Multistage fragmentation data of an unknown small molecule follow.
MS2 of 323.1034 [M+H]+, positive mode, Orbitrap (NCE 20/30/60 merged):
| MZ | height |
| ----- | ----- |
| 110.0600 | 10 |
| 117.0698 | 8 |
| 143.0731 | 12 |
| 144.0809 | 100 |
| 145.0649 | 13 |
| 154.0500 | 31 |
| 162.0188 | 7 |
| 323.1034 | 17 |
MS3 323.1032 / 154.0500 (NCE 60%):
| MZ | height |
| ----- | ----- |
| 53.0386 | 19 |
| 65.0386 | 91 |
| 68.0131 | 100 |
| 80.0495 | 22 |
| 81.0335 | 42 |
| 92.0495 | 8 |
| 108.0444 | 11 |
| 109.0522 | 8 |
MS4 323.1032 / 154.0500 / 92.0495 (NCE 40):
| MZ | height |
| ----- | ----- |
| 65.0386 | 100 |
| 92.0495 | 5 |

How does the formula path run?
C18H15N2O4+, minus C11H7NO gives C7H8NO3+, minus CH2O3 gives C6H6N+
- State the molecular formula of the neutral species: C18H14N2O4
- Compound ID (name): FzM1.8
- Structure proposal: O=C(Nc1cc(O)cc(C(=O)O)c1)Nc1ccc2ccccc2c1
